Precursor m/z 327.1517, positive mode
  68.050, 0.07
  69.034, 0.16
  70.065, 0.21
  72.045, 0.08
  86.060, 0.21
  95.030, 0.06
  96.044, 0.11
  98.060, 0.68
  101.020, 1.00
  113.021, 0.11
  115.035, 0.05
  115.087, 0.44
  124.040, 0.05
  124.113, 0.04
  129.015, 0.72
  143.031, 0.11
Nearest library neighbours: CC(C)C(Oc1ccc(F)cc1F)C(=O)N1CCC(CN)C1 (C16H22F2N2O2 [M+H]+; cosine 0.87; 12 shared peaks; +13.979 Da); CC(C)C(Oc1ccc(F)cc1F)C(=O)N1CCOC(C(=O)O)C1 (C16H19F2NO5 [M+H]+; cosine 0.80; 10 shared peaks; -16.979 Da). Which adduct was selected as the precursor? [M+H]+. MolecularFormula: C16H20F2N2O3. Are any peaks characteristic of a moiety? 70.065 = pyrrolinium (proline/pyrrolidine immonium). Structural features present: amide; benzene ring; pyrrolidine; aryl fluoride. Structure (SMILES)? c1(F)ccc(OC(C(=O)N2CCC(C(N)=O)C2)C(C)C)c(F)c1. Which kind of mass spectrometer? Bruker timsTOF Pro 2. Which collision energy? 60 eV. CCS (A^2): 170.7.
